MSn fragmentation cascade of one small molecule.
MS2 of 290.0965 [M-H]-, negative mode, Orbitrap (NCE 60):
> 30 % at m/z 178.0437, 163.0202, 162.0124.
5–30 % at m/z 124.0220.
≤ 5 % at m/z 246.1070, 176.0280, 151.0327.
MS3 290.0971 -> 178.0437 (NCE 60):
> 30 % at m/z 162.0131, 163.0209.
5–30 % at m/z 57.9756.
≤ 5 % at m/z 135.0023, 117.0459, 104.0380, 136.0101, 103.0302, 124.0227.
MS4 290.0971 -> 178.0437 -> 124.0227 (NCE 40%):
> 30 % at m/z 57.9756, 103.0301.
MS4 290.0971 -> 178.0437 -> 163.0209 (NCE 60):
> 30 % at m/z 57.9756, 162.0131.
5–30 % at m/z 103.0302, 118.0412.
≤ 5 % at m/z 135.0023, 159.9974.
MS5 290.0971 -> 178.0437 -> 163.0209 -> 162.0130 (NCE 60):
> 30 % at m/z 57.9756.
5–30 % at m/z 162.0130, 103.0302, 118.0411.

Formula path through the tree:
C14H16N3O2S- -(C6H8O2)-> C8H8N3S- -(C2H2N2)-> C6H6NS-
C14H16N3O2S- -(C6H8O2)-> C8H8N3S- -(CH3)-> C7H5N3S- -(H)-> C7H4N3S-
Q: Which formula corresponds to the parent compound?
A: C14H17N3O2S
Q: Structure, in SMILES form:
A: CCc1cc2c(N3CC(C)C(C(=O)O)C3)ncnc2s1
